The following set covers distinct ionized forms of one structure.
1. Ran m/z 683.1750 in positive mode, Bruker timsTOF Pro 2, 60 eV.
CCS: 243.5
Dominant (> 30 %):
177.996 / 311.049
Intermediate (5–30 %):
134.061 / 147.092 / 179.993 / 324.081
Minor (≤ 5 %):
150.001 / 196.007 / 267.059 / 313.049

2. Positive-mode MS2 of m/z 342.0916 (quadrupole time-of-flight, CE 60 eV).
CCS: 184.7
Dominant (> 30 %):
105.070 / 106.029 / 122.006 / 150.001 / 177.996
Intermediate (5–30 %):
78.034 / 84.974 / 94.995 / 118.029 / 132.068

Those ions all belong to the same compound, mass 341.0839 from 683.1750 as [2M+H]+, 341.0843 from 342.0916 as [M+H]+.
1. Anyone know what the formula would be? C17H15N3O3S
2. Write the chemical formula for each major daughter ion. from the [M+H]+ precursor, 177.996 C8H4NO2S+, 150.001 C7H4NOS+, 132.068 C8H8N2+, 122.006 C6H4NS+
3. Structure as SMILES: CNC(=O)c1ccc(C)c(NC(=O)c2csc(-c3ccoc3)n2)c1
